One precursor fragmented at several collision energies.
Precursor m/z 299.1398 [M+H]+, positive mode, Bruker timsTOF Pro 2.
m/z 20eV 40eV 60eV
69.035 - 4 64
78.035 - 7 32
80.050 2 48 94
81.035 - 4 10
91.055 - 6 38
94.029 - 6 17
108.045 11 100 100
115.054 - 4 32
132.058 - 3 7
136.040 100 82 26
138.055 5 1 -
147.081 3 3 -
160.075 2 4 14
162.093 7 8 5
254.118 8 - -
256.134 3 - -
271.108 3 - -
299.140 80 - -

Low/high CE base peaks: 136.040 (C7H6NO2+) / 108.045 (C6H6NO+).
Annotate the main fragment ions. 160.075 C10H10NO+; 136.040 C7H6NO2+; 115.054 C9H7+; 108.045 C6H6NO+; 94.029 C5H4NO+; 91.055 C7H7+; 80.050 C5H6N+; 78.035 C5H4N+. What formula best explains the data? C17H18N2O3. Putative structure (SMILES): COc1ccc2c(c1)CN(C(=O)c1ncoc1C1CC1)CC2. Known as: 2-(5-cyclopropyl-1,3-oxazole-4-carbonyl)-7-methoxy-1,2,3,4-tetrahydroisoquinoline.
